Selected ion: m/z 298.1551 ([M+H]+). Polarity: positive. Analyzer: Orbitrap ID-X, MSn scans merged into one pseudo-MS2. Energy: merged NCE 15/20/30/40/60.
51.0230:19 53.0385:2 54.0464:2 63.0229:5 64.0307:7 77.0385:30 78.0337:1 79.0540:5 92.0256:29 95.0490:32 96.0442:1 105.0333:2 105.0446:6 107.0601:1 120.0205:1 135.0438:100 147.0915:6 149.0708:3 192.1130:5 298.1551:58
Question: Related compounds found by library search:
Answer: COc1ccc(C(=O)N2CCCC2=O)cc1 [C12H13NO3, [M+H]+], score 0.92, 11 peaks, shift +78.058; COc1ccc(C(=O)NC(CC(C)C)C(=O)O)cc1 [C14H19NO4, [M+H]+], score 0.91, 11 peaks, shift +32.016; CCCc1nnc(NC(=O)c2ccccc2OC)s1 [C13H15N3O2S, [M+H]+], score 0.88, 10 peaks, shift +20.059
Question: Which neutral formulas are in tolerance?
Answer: C8H21FN7O2P (0.0 ppm), C17H19N3O2 (+0.3 ppm), C12H19F4N3O (+4.7 ppm); 11 CHNOPSFCl formulas within 5 ppm
Question: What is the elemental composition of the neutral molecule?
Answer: C17H19N3O2
Question: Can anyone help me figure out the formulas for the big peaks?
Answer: 135.0438 C8H7O2+; 95.0490 C6H7O+; 92.0256 C6H4O+; 77.0385 C6H5+; 51.0230 C4H3+
Question: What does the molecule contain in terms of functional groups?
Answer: amide, methoxy, benzene ring, pyridine, pyrrolidine
Question: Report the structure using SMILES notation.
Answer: COc1ccccc1C(=O)NC1CCN(c2ccccn2)C1
Question: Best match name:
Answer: 2-methoxy-N-[1-(pyridin-2-yl)pyrrolidin-3-yl]benzamide
